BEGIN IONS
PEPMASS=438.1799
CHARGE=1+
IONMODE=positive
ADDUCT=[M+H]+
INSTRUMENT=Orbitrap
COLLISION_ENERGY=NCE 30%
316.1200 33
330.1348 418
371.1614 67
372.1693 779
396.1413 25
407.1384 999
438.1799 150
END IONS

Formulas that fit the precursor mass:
C22H24ClN7O (-1.1 ppm), C20H28N3O6P (+2.4 ppm), C25H25F2N3S (-2.5 ppm), C12H24F5N9OS (-4.2 ppm); 88 CHNOPSFCl formulas within 5 ppm
MolecularFormula:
C22H24ClN7O
Any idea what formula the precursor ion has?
C22H25ClN7O+
SMILES:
CNC(=O)c1ccccc1Nc1nc(Nc2ccc(N3CCNCC3)cc2)ncc1Cl
